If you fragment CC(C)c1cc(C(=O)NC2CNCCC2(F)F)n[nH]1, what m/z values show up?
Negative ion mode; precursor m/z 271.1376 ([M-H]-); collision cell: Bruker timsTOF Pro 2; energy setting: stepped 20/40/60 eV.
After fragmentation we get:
| m/z | rel. int. |
|---|---|
| 109.077 | 8 |
| 134.072 | 2 |
| 152.083 | 10 |
| 164.083 | 2 |
| 188.071 | 3 |
| 202.099 | 25 |
| 204.114 | 4 |
| 231.125 | 100 |
| 251.131 | 27 |
| 271.138 | 18 |
